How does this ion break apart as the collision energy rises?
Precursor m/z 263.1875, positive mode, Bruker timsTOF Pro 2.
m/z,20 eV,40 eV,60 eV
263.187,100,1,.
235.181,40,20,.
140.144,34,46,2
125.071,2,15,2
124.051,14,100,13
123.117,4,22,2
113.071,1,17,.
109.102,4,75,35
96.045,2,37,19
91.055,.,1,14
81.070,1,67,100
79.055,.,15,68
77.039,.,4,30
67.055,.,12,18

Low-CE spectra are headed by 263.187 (C14H23N4O+); high-CE spectra are headed by 81.070 (C6H9+).
adduct: [M+H]+
fragments: 140.144 C9H18N+; 124.051 C5H6N3O+; 123.117 C9H15+; 109.102 C8H13+; 96.045 C5H6NO+; 91.055 C7H7+; 81.070 C6H9+; 79.055 C6H7+
formula: C14H22N4O
smiles: CC1(C)CN(C(=O)CCc2c[nH]nn2)C2CCCC21
